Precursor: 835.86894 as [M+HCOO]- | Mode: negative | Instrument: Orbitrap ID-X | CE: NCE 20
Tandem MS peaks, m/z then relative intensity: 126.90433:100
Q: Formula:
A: C18H24I3N3O8
Q: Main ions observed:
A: 126.90433 I-
Q: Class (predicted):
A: Benzenoids > Benzene and substituted derivatives > Benzoic acids and derivatives
Q: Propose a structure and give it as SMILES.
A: c1(NC(=O)COC)c(I)c(C(=O)NCC(O)CO)c(I)c(C(=O)N(C)CC(O)CO)c1I
Q: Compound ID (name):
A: iopromide
